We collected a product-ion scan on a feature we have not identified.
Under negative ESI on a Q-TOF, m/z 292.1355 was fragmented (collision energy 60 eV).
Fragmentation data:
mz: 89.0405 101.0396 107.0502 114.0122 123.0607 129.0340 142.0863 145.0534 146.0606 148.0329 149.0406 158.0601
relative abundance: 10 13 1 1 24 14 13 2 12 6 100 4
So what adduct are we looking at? [M-H]-. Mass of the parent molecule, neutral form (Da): 293.1427. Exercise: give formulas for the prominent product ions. 158.0601 C10H8NO-, 149.0406 C9H6FO-, 148.0329 C9H5FO-, 146.0606 C9H8NO-, 142.0863 C7H12NO2-, 129.0340 C9H5O-, 123.0607 C8H8F-, 101.0396 C8H5-. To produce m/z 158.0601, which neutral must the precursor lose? C6H11FO2. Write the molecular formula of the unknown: C16H20FNO3. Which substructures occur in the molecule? carboxylic acid, amide, benzene ring, piperidine, aryl fluoride. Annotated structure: Cc1ccc(F)c(CC(=O)N2CCC(CC(=O)O)CC2)c1.
